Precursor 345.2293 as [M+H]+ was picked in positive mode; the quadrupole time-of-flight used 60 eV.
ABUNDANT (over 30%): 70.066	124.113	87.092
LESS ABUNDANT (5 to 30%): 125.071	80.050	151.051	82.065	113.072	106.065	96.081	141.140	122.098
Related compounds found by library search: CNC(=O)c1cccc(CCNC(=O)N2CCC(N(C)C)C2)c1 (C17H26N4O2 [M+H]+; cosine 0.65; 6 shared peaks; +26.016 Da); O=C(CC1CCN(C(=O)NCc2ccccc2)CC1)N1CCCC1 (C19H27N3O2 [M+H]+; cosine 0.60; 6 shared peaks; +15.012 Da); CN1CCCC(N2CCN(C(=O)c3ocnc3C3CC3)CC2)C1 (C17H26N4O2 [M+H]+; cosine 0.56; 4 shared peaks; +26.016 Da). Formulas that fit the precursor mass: C14H31F3N4S (-0.4 ppm), C10H30FN8O2P (+2.0 ppm), C19H28N4O2 (+2.3 ppm), C17H33N2O3P (-2.5 ppm); 22 CHNOPSFCl formulas within 10 ppm. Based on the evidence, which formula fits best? C19H28N4O2. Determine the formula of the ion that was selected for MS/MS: C19H29N4O2+. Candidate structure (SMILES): n1ccc(CNC(=O)NC2CCN(CC3CC3)C2)cc1OCC1CC1.
